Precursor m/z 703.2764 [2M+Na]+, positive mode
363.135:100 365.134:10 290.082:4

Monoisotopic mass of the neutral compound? 340.1457
What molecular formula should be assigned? C16H24N2O4S
So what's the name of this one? 1-(4-ethoxybenzenesulfonamido)-N-ethylcyclopentane-1-carboxamide
What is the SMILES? CCNC(=O)C1(NS(=O)(=O)c2ccc(OCC)cc2)CCCC1
MS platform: Bruker timsTOF Pro 2
CE: 60 eV
Collision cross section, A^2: 270.3
